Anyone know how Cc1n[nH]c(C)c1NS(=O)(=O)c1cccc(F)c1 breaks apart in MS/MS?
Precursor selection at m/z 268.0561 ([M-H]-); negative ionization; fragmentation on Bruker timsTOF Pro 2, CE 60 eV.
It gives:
>30%:
75.024 [C6H3-] 95.031 [C6H4F-]
5-30%:
63.963 [O2S-] 111.025
<5%:
91.019 158.993 [C6H4FO2S-]
